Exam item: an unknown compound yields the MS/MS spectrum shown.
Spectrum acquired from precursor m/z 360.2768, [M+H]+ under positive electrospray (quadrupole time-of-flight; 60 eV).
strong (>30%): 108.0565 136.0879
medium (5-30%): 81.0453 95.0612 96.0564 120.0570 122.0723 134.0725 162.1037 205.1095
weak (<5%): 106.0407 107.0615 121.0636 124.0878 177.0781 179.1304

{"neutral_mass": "359.2685", "fragments": "205.1095 C10H13N4O+, 162.1037 C9H12N3+, 136.0879 C7H10N3+, 134.0725 C7H8N3+, 122.0723 C6H8N3+, 120.0570 C6H6N3+, 108.0565 C5H6N3+, 81.0453 C4H5N2+", "formula": "C20H33N5O", "groups": "aniline nitrogen, urea", "smiles": "CCCCC1CCC(NC(=O)N2CCCN(c3cccnn3)CC2)CC1"}
